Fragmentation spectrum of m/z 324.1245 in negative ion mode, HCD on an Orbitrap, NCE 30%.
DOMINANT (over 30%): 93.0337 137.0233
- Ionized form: [M-H]-
- Anyone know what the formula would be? C19H19NO4
- Anyone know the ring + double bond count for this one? 11
- Candidate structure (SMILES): O=C(O)c1ccc(OCCNC(=O)C2CCc3ccccc32)cc1
